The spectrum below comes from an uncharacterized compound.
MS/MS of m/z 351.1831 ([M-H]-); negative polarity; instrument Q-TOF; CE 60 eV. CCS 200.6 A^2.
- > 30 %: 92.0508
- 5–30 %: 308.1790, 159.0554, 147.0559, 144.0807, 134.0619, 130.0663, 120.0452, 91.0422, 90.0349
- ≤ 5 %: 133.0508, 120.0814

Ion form [M-H]-; neutral M computed as 351.1831 + 1.0073 = 352.1904.
Mass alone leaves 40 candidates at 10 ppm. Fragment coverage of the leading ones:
C20H24N4O2 +1.3 ppm, 100%
C17H25FN4O3 -2.0 ppm, 100%
C13H21FN10O +5.7 ppm, 100%
C17H28N4O2S -8.3 ppm, 100%
Result: C20H24N4O2 (+1.3 ppm, RDBE 11). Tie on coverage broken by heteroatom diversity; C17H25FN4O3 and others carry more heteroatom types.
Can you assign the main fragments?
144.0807 C10H10N-, loss of C10H13N3O2
134.0619 C8H8NO-, loss of C12H15N3O
130.0663 C9H8N-, loss of C11H15N3O2
120.0452 C7H6NO-, loss of C13H17N3O
92.0508 C6H6N-, loss of C14H17N3O2
91.0422 C6H5N-, loss of C14H18N3O2
90.0349 C6H4N-, loss of C14H19N3O2
Structural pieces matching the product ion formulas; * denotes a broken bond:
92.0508 *Nc1ccc(*)cc1
91.0422 *Nc1ccc(*)cc1
90.0349 *Nc1ccc(*)cc1
Solution: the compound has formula C20H24N4O2 and SMILES Cc1cccc(N2CCN(C(=O)c3ccc(NC(N)=O)cc3)CC2)c1C.
Isomeric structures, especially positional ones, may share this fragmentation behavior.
